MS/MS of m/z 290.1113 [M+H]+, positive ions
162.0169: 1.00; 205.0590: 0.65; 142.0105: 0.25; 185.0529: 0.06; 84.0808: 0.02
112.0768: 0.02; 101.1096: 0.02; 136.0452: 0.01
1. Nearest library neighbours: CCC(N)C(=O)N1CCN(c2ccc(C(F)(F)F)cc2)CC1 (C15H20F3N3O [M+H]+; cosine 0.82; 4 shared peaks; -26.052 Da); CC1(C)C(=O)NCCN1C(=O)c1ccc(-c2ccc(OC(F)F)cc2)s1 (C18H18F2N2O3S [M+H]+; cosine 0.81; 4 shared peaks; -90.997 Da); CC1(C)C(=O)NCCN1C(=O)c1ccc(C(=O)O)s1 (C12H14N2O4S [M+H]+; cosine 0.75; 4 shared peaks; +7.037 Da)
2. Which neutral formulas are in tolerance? C12H14F3N3O2 (+0.7 ppm), C8H16N7O3P (-4.2 ppm), C15H13F2N3O (+4.7 ppm); 28 CHNOPSFCl formulas within 10 ppm
3. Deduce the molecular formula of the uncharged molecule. C12H14F3N3O2
4. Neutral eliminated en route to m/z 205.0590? C4H7NO
5. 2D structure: CC1(C)C(=O)NCCN1C(=O)c1c[nH]c(C(F)(F)F)c1
6. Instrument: Bruker timsTOF Pro 2
7. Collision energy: 40 eV
8. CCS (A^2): 163.5
